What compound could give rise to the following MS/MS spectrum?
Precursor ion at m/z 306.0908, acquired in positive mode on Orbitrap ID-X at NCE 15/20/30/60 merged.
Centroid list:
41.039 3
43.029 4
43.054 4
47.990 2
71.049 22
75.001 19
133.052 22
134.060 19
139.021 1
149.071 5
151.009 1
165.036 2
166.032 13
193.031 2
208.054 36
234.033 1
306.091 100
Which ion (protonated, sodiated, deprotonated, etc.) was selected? [M+H]+. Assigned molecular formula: C14H15N3O3S. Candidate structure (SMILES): COc1ccc(-c2nnc(NC(=O)C3CCCO3)s2)cc1.
